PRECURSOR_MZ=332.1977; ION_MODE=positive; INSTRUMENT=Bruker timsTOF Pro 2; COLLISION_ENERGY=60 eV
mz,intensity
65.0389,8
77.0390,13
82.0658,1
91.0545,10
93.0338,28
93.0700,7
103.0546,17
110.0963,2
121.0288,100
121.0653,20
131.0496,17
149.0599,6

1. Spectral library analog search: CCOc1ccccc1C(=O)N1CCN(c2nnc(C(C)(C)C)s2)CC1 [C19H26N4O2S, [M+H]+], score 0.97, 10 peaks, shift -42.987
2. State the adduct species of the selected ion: [M+H]+
3. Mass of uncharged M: 331.1896
4. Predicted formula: C18H25N3O3
5. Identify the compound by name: N-(1-cyclopropylpyrrolidin-3-yl)-2-[(2-ethoxyphenyl)formamido]acetamide
6. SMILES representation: CCOc1ccccc1C(=O)NCC(=O)NC1CCN(C2CC2)C1
